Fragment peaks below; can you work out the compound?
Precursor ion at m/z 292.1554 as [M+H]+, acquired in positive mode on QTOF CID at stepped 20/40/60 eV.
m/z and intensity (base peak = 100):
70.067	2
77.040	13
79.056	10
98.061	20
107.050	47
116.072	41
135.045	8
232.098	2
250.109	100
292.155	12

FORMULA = C16H21NO4
SMILES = C1CN(C(=O)Cc2ccccc2OC(C)C)CC1C(=O)O
